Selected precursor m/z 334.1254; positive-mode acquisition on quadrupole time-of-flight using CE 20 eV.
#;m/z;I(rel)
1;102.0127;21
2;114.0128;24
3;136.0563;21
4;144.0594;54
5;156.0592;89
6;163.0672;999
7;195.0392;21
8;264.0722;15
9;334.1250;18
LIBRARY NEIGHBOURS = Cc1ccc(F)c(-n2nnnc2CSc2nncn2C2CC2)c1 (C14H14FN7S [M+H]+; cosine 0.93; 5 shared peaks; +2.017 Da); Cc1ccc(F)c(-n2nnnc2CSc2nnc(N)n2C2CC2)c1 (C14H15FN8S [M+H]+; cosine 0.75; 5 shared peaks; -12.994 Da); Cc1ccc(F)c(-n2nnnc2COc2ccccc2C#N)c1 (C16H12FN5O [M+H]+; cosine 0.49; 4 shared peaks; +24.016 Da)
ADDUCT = [M+H]+
FORMULA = C14H16FN7S
FRAGMENTS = 156.0592 C6H10N3S+; 144.0594 C5H10N3S+
SMILES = Cc1ccc(F)c(-n2nnnc2CSc2nncn2C(C)C)c1
